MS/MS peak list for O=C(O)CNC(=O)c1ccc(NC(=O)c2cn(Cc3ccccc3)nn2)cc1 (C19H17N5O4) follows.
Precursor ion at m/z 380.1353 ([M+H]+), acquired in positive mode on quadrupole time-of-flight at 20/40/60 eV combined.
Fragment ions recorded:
- Mz=91.055; I=1000
- Mz=120.044; I=123
- Mz=132.044; I=82
- Mz=144.068; I=137
- Mz=146.061; I=84
- Mz=277.096; I=121
- Mz=305.106; I=498
- Mz=306.105; I=257
CCS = 185.6
